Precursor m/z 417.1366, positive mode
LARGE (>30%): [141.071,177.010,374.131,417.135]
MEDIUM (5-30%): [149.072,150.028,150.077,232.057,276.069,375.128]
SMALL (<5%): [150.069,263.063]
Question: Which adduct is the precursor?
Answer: [M+Na]+
Question: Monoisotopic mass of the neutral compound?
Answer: 394.1463
Question: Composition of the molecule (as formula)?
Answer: C21H22N4O2S
Question: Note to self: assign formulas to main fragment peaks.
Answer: 375.128 C21H19N4OS+, 374.131 C20H21N3NaOS+, 276.069 C15H13N2NaS+, 263.063 C16H11N2S+, 232.057 C11H10N3OS+, 177.010 C6H6N2NaOS+, 150.077 C6H11N2NaO+
Question: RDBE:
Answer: 13
Question: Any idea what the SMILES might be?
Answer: NC(=O)N1CCC(C(=O)N=c2sccn2Cc2cccc3ccccc23)CC1
Question: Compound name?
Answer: N4-{3-[(naphthalen-1-yl)methyl]-2,3-dihydro-1,3-thiazol-2-ylidene}piperidine-1,4-dicarboxamide
Question: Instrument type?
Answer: Bruker timsTOF Pro 2
Question: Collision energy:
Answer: 40 eV
Question: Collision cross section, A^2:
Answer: 193.7
